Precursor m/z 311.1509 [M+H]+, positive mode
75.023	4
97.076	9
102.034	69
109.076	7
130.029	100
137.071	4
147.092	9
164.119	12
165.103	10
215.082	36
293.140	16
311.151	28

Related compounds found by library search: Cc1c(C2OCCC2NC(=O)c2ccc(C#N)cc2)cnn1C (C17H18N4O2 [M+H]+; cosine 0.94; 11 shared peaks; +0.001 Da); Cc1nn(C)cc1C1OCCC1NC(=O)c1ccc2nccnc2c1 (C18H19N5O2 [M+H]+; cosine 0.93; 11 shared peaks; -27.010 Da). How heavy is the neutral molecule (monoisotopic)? 310.1430. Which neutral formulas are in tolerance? C17H18N4O2 (+2.1 ppm), C17H26OS2 (+3.6 ppm), C10H23N4O5P (+9.7 ppm); 33 CHNOPSFCl formulas within 10 ppm. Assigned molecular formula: C17H18N4O2. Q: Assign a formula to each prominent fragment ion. 293.140 C17H17N4O+; 215.082 C12H11N2O2+; 165.103 C9H13N2O+; 164.119 C9H14N3+; 147.092 C9H11N2+; 130.029 C8H4NO+; 102.034 C7H4N+; 97.076 C5H9N2+. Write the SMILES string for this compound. c1cc(C#N)cc(C(=O)NC2CCOC2c2cnn(CC)c2)c1. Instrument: Bruker timsTOF Pro 2. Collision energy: 20/40/60 eV combined. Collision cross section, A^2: 183.8.
